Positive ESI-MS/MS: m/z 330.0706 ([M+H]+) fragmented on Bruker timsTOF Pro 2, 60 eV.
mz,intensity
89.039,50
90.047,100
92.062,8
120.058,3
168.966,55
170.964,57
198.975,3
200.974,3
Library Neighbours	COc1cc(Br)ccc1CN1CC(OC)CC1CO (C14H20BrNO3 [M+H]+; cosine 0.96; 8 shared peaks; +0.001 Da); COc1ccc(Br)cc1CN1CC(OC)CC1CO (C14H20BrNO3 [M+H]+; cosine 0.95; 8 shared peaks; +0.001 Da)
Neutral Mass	329.0627
Formula	C14H20BrNO3
Precursor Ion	C14H21BrNO3+
Name	4-({[(5-bromo-2-methoxyphenyl)methyl]amino}methyl)oxan-4-ol
Smiles	COc1ccc(Br)cc1CNCC1(O)CCOCC1
